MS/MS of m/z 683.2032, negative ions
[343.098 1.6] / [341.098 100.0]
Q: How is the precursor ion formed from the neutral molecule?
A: [2M-H]-
Q: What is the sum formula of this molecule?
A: C15H19FN2O4S
Q: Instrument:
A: Bruker timsTOF Pro 2
Q: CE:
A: 20 eV
Q: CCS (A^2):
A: 240.2
